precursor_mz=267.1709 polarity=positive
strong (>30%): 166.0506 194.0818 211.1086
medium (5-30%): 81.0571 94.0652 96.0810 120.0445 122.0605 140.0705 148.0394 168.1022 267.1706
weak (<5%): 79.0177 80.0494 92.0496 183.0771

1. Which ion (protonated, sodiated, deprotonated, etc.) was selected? [M+H]+
2. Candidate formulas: C14H22N2O3 (+2.2 ppm), C9H23ClN6O (+5.4 ppm), C8H23N6O2P (+6.1 ppm), C7H19FN8O2 (+8.0 ppm); 12 CHNOPSFCl formulas within 10 ppm
3. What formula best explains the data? C14H22N2O3
4. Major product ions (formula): 211.1086 C10H15N2O3+; 194.0818 C10H12NO3+; 166.0506 C8H8NO3+; 148.0394 C8H6NO2+; 122.0605 C7H8NO+; 120.0445 C7H6NO+; 96.0810 C6H10N+; 94.0652 C6H8N+
5. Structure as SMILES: CCOC(=O)c1c(C)[nH]c(C(=O)NC(C)(C)C)c1C
6. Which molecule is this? ethyl 5-(tert-butylcarbamoyl)-2,4-dimethyl-1H-pyrrole-3-carboxylate
7. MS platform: Bruker timsTOF Pro 2
8. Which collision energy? 20/40/60 eV combined
9. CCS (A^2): 165.5
